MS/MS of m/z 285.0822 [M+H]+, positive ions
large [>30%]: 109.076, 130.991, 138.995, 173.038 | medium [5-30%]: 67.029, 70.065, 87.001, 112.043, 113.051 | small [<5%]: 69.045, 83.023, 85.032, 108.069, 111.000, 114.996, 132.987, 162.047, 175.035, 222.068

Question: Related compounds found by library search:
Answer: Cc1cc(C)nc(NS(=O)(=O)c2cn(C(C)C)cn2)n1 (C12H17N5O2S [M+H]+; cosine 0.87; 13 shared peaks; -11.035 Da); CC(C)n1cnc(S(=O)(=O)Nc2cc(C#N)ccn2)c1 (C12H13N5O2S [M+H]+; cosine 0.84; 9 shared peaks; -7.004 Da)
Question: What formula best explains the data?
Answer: C11H13FN4O2S
Question: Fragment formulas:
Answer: 173.038 C6H9N2O2S+; 130.991 C3H3N2O2S+; 113.051 C5H6FN2+; 109.076 C6H9N2+; 87.001 C2H3N2S+
Question: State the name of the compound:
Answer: N-(3-fluoropyridin-2-yl)-1-(propan-2-yl)-1H-imidazole-4-sulfonamide
Question: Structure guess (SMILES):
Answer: n1(C(C)C)cnc(S(=O)(=O)Nc2ncccc2F)c1
Question: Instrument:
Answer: Bruker timsTOF Pro 2
Question: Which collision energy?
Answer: 40 eV
Question: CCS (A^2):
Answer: 159.1
